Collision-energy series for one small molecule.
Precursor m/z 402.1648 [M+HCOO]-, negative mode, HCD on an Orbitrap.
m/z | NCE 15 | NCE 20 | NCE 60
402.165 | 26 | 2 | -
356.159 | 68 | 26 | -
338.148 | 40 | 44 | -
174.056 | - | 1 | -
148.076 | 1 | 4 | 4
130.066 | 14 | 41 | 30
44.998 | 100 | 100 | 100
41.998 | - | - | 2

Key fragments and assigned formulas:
356.159 C17H21F3N3O2-, 338.148 C17H19F3N3O-, 130.066 C9H8N-
Chemical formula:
C17H22F3N3O2
Which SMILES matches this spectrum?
O=C(NCC1CCN(CC(F)(F)F)C1)NC1c2ccccc2CC1O
